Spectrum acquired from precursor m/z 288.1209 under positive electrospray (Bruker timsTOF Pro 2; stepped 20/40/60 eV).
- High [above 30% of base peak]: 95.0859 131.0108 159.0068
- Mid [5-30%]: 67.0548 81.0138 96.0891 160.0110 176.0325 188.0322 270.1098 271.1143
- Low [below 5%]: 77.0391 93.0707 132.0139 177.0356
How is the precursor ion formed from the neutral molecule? [M+H]+. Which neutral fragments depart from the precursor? H2O (water) to 270.1098. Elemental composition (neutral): C14H16F3NO2. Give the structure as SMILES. c1(F)cc(C(=O)NCC(O)C2CCCC2)cc(F)c1F.
